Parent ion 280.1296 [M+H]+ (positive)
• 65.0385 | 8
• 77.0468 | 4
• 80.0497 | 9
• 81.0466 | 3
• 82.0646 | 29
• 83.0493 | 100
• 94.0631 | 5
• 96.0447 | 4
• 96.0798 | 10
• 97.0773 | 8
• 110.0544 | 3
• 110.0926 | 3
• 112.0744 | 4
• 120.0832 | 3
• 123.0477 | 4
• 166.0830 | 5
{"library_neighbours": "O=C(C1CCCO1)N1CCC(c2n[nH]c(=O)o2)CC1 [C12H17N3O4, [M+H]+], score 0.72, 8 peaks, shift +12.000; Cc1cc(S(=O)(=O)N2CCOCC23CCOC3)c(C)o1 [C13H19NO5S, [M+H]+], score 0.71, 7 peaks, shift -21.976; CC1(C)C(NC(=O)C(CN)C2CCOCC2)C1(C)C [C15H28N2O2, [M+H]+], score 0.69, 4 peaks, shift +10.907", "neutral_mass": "279.1219", "formula": "C13H17N3O4", "fragments": "96.0798 C6H10N+; 83.0493 C5H7O+; 82.0646 C5H8N+; 80.0497 C5H6N+; 65.0385 C5H5+", "groups": "amide; piperidine", "smiles": "O=C(N1CCC(c2n[nH]c(=O)o2)CC1)C12CC(CO1)C2", "instrument": "Bruker timsTOF Pro 2", "collision_energy": "60 eV", "ccs": "163.4"}
